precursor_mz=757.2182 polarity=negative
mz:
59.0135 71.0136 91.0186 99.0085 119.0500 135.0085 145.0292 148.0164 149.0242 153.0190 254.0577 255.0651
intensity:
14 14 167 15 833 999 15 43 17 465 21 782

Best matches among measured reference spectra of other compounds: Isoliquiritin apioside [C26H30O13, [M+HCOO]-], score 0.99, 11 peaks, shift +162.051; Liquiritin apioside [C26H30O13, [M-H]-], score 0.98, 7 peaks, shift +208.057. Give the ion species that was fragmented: [M+HCOO]-. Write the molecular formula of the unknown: C32H40O18. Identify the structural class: Flavonoids / Flavonoid glycosides. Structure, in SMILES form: O=C1CC(c2ccc(OC3OC(CO)C(O)C(O)C3OC3OCC(O)(CO)C3O)cc2)Oc2cc(OC3OC(CO)C(O)C(O)C3O)ccc21. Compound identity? Glucoquiritin apioside. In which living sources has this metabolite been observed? Glycyrrhiza uralensis, Glycyrrhiza inflata. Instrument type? Orbitrap ID-X. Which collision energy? 60% (normalized).
